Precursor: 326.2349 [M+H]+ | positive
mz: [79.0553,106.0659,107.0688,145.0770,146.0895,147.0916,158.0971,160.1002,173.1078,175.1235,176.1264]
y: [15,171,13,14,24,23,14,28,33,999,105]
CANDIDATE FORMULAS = C18H32ClN3 (-2.6 ppm), C19H27N5 (+3.0 ppm), C13H29F2N5O2 (-4.0 ppm), C14H33FN3O2P (-5.6 ppm); 12 CHNOPSFCl formulas within 10 ppm
FORMULA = C19H27N5
FRAGMENTS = 175.1235 C11H15N2+; 173.1078 C11H13N2+; 106.0659 C7H8N+
SMILES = c1(C(C)(C)C)nccc(NCc2ccc(C)nc2N2CCCC2)n1
INSTRUMENT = Bruker timsTOF Pro 2
COLLISION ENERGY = 40 eV
